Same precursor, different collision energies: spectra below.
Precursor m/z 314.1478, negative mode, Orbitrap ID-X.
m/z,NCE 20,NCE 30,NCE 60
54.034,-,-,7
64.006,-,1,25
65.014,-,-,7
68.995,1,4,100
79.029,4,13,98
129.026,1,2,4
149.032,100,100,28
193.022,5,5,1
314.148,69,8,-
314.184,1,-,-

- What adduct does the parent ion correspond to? [M-H]-
- What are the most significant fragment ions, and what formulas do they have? 79.029 C4H3N2-, 68.995 CF3-
- Candidate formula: C15H20F3N3O
- Deduced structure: CC(NC(=O)c1cc(C(F)(F)F)nn1C)C1CC2CCC1C2
